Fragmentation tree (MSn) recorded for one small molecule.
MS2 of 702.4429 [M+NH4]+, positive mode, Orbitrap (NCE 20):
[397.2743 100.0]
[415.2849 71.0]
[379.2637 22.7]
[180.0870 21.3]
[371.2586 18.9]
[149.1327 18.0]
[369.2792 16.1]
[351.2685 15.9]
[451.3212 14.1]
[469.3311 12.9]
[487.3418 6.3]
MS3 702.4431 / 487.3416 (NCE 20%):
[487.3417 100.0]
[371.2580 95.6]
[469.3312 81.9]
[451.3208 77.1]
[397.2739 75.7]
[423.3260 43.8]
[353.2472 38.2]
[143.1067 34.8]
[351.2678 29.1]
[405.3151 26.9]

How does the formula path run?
C36H64NO12+, minus C6H17NO7 gives C30H47O5+
Formula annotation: C36H60O12
Chemical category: Lipids and lipid-like molecules > Prenol lipids > Terpene glycosides
Which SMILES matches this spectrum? CC(CC(O)C(O)C(C)(C)O)C1CCC2(C)C3CCC4C(C)(C(=O)OC5OC(CO)C(O)C(O)C5O)C(O)CC(O)C45CC35CCC12C
